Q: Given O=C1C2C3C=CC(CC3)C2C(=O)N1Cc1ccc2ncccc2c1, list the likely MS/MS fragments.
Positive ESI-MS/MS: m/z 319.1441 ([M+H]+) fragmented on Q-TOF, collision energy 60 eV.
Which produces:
Product m/z  Intensity    assignment
--------------------------------------
129.0578     26.0         C9H7N+
142.0658     38.0         C10H8N+
143.0738     49.2         C10H9N+
155.0609     22.2         C10H7N2+
157.0766     52.3         C10H9N2+
167.0733     14.6
183.0923     34.7         C12H11N2+
185.0715     19.2         C11H9N2O+
193.0767     19.3         C13H9N2+
211.0872     27.9         C13H11N2O+
239.0822     100.0        C14H11N2O2+
291.1127     11.9         C18H15N2O2+
Ion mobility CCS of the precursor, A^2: 178.1
